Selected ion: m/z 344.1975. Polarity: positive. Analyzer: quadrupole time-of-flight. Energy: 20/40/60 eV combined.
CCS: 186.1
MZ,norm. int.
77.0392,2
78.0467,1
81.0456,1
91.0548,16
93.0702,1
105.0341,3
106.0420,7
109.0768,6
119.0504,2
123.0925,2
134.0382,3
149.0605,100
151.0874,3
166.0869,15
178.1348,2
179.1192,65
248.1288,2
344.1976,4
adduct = [M+H]+
candidate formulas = C19H25N3O3 (+1.8 ppm), C13H27F2N3O5 (-4.8 ppm), C14H23F2N7O (-8.7 ppm), C17H24F3N3O (+9.0 ppm); 40 CHNOPSFCl formulas within 10 ppm
formula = C19H25N3O3
precursor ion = C19H26N3O3+
fragments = 179.1192 C10H15N2O+, 166.0869 C9H12NO2+, 149.0605 C9H9O2+, 109.0768 C6H9N2+, 91.0548 C7H7+
diagnostic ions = 105.0341 = benzoyl
smiles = CCn1cc(C2OCCCC2NC(=O)c2ccc(C)cc2OC)cn1
